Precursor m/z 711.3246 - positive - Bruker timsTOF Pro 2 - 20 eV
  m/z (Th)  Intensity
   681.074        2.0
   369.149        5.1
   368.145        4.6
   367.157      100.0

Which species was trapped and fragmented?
[2M+Na]+
Elemental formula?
C18H24N4OS
